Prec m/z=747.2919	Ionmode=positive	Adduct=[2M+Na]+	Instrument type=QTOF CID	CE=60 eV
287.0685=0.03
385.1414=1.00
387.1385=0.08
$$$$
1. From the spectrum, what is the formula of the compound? C18H23ClN4O2
